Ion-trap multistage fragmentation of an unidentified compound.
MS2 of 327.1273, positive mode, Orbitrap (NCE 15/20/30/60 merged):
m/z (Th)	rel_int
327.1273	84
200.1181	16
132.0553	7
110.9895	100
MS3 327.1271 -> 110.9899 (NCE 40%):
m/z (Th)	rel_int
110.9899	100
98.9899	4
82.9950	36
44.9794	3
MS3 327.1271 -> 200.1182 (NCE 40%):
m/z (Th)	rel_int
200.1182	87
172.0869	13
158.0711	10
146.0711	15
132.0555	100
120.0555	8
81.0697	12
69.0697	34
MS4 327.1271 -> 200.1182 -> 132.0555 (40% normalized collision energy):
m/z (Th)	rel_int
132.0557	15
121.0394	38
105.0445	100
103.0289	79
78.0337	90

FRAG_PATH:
C17H19N4OS+ -(C12H16N4)-> C5H3OS+
C17H19N4OS+ -(C5H5NOS)-> C12H14N3+ -(C5H8)-> C7H6N3+
How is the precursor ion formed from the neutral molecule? [M+H]+. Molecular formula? C17H18N4OS. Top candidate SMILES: N#Cc1cccnc1N1CCC(CNC(=O)c2cccs2)CC1.
